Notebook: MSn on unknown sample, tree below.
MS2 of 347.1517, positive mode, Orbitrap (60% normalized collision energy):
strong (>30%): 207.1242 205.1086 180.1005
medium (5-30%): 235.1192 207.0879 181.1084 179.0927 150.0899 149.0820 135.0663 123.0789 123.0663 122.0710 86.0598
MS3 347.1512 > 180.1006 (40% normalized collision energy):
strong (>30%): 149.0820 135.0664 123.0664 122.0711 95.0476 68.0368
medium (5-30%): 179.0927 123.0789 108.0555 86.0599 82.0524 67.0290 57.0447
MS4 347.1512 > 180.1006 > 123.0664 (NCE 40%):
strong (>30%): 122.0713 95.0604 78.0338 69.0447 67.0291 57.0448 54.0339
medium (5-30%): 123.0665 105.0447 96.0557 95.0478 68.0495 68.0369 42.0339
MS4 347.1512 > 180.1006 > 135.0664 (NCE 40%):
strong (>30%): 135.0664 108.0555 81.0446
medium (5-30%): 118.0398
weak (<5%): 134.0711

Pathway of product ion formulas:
C17H20FN4O3+ -(C9H8FO2)-> C8H12N4O+ -(C3H5O)-> C5H7N4+
C17H20FN4O3+ -(C9H8FO2)-> C8H12N4O+ -(C2H5O)-> C6H7N4+
{"adduct": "[M+H]+", "formula": "C17H19FN4O3", "smiles": "c1(F)ccc(OC(C)C(=O)Nc2cc(N3CCOCC3)ncn2)cc1"}
